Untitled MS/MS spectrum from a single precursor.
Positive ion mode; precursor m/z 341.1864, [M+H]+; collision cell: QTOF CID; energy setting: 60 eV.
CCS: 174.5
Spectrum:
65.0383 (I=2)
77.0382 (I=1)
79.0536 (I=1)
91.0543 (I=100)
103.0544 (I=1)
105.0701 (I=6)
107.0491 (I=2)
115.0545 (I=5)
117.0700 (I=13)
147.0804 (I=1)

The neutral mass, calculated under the [M+H]+ assumption, is 341.1864 - 1.0073 = 340.1791 Da.
Elemental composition C20H24N2O3 (+1.3 ppm, RDBE 10), picked from 42 formulas within 10 ppm.
Major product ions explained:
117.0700 C9H9+, loss of C11H16N2O3
115.0545 C9H7+, loss of C11H18N2O3
105.0701 C8H9+, loss of C12H16N2O3
91.0543 C7H7+, loss of C13H18N2O3; benzyl/tropylium
Give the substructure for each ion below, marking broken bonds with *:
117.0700 *CC(*)Cc1ccccc1
115.0545 *CC(*)Cc1ccccc1
105.0701 *C(*)Cc1ccccc1
91.0543 *Cc1ccccc1
ID: CC(NC(=O)NC(CO)Cc1ccccc1)C1COc2ccccc21  FORMULA: C20H24N2O3
